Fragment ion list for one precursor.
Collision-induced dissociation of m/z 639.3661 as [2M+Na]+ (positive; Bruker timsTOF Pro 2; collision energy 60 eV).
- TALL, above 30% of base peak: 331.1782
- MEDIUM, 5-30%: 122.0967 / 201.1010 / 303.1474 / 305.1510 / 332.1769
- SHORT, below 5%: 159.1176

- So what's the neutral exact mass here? 308.1889
- Parent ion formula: C40H48N4NaO2+
- For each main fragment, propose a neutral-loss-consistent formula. 331.1782 C20H24N2NaO+, 303.1474 C18H20N2NaO+, 201.1010 C10H14N2NaO+, 122.0967 C8H12N+
- Formula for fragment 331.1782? C20H24N2NaO+
- Best-fit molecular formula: C20H24N2O
- How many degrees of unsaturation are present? 10
- Which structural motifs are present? amide, secondary amine, benzene ring
- What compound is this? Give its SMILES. Cc1cccc(NC(=O)CNC2(c3ccccc3)CCC2)c1C
